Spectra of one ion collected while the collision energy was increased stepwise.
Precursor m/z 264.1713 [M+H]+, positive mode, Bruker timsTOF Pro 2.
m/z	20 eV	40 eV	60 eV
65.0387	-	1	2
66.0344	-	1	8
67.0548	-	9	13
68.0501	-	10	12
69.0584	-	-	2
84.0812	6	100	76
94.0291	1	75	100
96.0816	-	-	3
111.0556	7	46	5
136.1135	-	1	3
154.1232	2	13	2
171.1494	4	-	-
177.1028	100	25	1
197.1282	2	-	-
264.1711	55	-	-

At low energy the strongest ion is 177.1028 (C10H13N2O+), but at high energy 94.0291 (C5H4NO+) outgrows it.
Question: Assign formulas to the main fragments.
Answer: 177.1028 C10H13N2O+; 154.1232 C9H16NO+; 111.0556 C5H7N2O+; 94.0291 C5H4NO+; 84.0812 C5H10N+; 68.0501 C4H6N+; 67.0548 C5H7+
Question: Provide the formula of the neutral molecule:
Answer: C14H21N3O2
Question: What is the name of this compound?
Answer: N-[(1R,2S)-2-(3-hydroxypyrrolidin-1-yl)cyclopentyl]-1H-pyrrole-2-carboxamide
Question: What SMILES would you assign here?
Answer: C1CC(O)CN1C1CCCC1NC(=O)c1ccc[nH]1
